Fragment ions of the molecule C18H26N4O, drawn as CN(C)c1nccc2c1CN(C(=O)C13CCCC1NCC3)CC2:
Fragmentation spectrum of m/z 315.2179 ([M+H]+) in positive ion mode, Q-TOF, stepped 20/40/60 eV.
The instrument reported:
82.0667 8 C5H8N+
110.0976 57 C7H12N+
149.1083 23 C9H13N2+
161.1082 9 C10H13N2+
163.1241 15 C10H15N2+
178.1347 41 C10H16N3+
206.1297 11 C11H16N3O+
315.2194 100 C18H27N4O+
